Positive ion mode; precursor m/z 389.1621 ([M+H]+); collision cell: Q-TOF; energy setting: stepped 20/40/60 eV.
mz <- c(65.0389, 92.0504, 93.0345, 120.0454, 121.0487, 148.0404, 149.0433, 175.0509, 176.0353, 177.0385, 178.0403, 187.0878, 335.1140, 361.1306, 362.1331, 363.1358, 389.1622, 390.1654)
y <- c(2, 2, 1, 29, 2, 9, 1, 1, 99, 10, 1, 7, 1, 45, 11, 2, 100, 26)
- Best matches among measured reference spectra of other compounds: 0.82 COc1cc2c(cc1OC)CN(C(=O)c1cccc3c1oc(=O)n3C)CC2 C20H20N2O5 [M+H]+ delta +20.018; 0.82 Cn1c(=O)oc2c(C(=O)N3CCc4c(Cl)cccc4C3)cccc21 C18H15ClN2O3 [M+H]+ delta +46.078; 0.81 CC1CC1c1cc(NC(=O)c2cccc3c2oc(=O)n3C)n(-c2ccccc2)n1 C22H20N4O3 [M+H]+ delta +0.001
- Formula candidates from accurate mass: C13H29ClN4O5S (+0.3 ppm), C22H20N4O3 (+3.3 ppm), C19H24ClF3N2O (+4.9 ppm), C19H24N4O3S (-5.4 ppm), C19H22ClFN6 (-7.8 ppm); 112 CHNOPSFCl formulas within 10 ppm
- Empirical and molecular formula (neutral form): C22H20N4O3
- Which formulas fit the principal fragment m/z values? 361.1306 C20H17N4O3+, 176.0353 C9H6NO3+, 148.0404 C8H6NO2+, 120.0454 C7H6NO+
- What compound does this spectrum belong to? N-(3-cyclobutyl-1-phenyl-1H-pyrazol-5-yl)-3-methyl-2-oxo-2,3-dihydro-1,3-benzoxazole-7-carboxamide
- Give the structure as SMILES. Cn1c(=O)oc2c(C(=O)Nc3cc(C4CCC4)nn3-c3ccccc3)cccc21
